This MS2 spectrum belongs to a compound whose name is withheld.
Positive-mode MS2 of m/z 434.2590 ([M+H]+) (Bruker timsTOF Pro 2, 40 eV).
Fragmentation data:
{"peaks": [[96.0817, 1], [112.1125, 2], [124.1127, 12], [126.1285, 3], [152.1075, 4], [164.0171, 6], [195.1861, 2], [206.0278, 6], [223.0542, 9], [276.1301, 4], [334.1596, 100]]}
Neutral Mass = 433.2511
Precursor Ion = C22H36N5O2S+
Fragments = 334.1596 C17H24N3O2S+, 206.0278 C10H8NO2S+, 124.1127 C8H14N+
Formula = C22H35N5O2S
Rdbe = 8
Groups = amide; tertiary amine; thioether; benzene ring; piperidine; piperazine
Smiles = CN1CCN(CC2(C)CCN(CC(=O)Nc3ccccc3SCC(N)=O)CC2)CC1
Name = 2-{[2-(2-{4-methyl-4-[(4-methylpiperazin-1-yl)methyl]piperidin-1-yl}acetamido)phenyl]sulfanyl}acetamide
